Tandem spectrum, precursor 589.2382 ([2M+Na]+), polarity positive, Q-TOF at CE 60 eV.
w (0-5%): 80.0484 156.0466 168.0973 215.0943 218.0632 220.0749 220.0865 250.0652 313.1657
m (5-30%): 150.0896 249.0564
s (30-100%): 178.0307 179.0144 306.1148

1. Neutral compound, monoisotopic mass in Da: 283.1242
2. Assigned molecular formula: C14H21NO3S
3. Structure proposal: CC(C)(NC(=O)CCc1cccs1)C(C)(C)C(=O)O
